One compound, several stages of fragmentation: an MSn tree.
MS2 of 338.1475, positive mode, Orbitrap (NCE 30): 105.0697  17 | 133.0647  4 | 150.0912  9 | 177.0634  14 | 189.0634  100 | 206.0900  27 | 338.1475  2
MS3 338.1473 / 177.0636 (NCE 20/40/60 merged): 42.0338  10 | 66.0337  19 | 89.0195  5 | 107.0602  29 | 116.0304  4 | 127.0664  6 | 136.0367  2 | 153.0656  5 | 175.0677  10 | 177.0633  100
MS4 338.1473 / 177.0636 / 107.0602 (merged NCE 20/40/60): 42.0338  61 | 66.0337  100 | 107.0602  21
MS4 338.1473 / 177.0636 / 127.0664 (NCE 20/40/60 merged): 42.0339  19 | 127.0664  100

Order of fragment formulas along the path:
C17H19F3N3O+, minus C10H11NO gives C7H8F3N2+, minus CHF3 gives C6H7N2+
C17H19F3N3O+, minus C10H11NO gives C7H8F3N2+, minus CF2 gives C6H8FN2+
Ion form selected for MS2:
[M+H]+
What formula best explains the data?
C17H18F3N3O
Can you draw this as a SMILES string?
c1ccccc1CCC(=O)NCCc1nc(C)cc(C(F)(F)F)n1
